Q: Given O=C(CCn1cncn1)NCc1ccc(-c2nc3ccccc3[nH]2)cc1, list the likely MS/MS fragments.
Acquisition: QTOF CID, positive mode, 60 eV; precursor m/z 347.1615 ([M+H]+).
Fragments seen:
{222.1038, 2.6}
{207.0923, 100.0}
{206.0842, 54.0}
{205.0782, 8.0}
{195.0929, 3.5}
{192.0694, 12.1}
{180.0817, 4.2}
{179.0754, 2.7}
{129.0446, 2.1}
{92.0499, 2.4}
{77.0398, 2.2}
